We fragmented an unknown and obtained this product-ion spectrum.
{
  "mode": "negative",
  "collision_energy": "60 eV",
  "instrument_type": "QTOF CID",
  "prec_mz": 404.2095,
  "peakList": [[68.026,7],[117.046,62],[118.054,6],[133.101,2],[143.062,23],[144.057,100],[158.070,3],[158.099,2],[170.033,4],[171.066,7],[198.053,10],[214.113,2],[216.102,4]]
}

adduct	[M-H]-
formula	C23H27N5O2
groups	amide, benzene ring
smiles	CC(NC(=O)CNC(=O)c1ccc(C(C)(C)C)cc1)c1ccc(-n2cncn2)cc1
